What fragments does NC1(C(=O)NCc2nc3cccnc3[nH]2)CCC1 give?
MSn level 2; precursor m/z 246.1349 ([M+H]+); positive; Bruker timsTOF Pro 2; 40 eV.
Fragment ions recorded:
+++, above 30% of base peak: [132.057 [C7H6N3+]]
++, 5-30%: [105.046	120.057 [C6H6N3+]	149.083 [C7H9N4+]	201.078 [C10H9N4O+]	211.099 [C12H11N4+]]
+, below 5%: [134.072 [C7H8N3+]	147.068 [C7H7N4+]]
